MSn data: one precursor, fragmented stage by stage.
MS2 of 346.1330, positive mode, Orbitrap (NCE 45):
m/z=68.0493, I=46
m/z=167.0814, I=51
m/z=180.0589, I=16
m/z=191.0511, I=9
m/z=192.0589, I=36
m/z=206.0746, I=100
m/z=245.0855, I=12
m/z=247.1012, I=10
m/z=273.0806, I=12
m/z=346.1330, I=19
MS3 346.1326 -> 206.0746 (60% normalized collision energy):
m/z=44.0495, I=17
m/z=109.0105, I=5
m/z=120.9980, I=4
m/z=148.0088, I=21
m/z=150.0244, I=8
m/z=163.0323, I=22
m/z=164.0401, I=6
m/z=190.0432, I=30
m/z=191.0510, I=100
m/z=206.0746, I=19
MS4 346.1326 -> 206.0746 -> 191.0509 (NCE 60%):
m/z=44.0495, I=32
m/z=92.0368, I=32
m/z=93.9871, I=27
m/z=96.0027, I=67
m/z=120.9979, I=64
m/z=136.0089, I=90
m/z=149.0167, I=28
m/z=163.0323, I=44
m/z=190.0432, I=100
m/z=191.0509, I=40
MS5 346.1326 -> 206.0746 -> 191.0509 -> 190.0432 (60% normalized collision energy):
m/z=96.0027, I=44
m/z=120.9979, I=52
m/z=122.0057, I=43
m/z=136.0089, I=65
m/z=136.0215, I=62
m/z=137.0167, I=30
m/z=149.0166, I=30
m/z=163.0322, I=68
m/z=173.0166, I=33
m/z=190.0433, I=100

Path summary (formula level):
C16H20N5O2S+ -(C6H8N2O2)-> C10H12N3S+ -(CH3)-> C9H9N3S+ -(H)-> C9H8N3S+
1. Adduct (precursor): [M+H]+
2. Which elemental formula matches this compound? C16H19N5O2S
3. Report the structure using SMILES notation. CCc1cc2c(N3CCN4C(=O)N(CC)C(=O)C4C3)ncnc2s1
